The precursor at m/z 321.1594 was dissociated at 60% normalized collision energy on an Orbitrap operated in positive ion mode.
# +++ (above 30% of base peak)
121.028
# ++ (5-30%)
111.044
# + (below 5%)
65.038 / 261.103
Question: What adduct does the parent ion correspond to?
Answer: [M+H]+
Question: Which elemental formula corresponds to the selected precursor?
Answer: C20H21N2O2+
Question: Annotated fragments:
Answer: 121.028 C7H5O2+
Question: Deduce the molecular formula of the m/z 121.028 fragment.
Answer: C7H5O2+
Question: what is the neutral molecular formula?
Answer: C20H20N2O2
Question: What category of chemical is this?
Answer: Organoheterocyclic compounds > Quinolines and derivatives
Question: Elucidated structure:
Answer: c1cc(C)nc2c(NC(=O)c3ccc(OC(C)C)cc3)cccc12
